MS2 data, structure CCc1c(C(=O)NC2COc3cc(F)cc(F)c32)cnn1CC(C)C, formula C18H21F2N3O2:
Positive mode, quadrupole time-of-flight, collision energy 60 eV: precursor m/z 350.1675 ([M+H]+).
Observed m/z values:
"Product m/z","Abund","annotation"
"68.0144","3",""
"69.0462","10",""
"82.0535","2",""
"85.0408","8",""
"95.0248","4",""
"95.0613","12",""
"97.0769","51","C5H9N2+"
"98.0607","6",""
"101.0206","3","C5H3F2+"
"107.0301","2",""
"108.0320","4",""
"123.0560","100",""
"127.0362","97","C7H5F2+"
"140.0824","19","C6H10N3O+"
"155.0311","5","C8H5F2O+"
CCS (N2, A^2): 188.7
